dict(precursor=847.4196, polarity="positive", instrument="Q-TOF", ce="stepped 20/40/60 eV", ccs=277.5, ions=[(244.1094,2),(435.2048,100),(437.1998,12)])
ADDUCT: [2M+Na]+
FORMULA: C19H32N4O4S
SMILES: C1CN(S(=O)(=O)N(CC)CC)CCN1C(=O)NCCOc1ccc(C)cc1C
